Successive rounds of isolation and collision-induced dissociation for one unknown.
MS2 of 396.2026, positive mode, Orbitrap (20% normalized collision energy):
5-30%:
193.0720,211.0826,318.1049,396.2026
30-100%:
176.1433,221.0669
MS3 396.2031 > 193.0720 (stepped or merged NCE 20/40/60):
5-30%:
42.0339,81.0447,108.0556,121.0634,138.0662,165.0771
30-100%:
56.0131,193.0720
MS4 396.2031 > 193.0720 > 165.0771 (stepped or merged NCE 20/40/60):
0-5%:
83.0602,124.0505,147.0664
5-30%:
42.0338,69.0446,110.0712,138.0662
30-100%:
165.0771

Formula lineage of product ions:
C21H26N5O3+ -(C13H17NO)-> C8H9N4O2+ -(CO)-> C7H9N4O+
adduct: [M+H]+
formula: C21H25N5O3
smiles: Cn1cnc2c1c(=O)n(CC(=O)N1CCCCC1Cc1ccccc1)c(=O)n2C
